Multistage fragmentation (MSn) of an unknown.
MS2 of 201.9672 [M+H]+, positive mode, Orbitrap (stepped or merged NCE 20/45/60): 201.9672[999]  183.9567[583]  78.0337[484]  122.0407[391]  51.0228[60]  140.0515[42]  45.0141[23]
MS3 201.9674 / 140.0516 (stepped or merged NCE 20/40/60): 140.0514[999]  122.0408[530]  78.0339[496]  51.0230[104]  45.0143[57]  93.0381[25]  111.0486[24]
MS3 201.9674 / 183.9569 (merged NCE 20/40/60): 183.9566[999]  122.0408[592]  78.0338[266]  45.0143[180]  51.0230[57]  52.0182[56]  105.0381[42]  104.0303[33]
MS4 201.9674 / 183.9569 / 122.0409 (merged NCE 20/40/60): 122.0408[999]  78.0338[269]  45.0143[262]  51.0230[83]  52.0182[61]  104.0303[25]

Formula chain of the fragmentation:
C5H6BBrNO2+, minus H2O gives C5H4BBrNO+
Which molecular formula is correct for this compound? C5H5BBrNO2. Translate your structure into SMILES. OB(O)c1ccc(Br)nc1.
